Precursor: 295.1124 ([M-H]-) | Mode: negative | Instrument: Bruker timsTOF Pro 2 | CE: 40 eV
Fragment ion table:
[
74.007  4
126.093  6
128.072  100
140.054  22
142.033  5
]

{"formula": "C14H20N2O3S", "precursor_ion": "C14H19N2O3S-", "rdbe": "6", "groups": "carboxylic acid; amide; piperidine; thiazole", "smiles": "Cc1nc(CCCC(=O)N2CCCC(C(=O)O)C2)cs1"}
